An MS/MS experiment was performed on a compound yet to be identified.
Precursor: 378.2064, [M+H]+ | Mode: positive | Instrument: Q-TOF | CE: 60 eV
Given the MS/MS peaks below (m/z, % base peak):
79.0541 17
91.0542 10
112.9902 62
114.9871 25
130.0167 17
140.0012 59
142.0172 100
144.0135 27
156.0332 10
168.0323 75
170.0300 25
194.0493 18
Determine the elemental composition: C19H28ClN5O
Translate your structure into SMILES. c1(N2CCC(C3(NC(=O)C4(CN(C)C)CC4)CC3)CC2)ncc(Cl)cn1
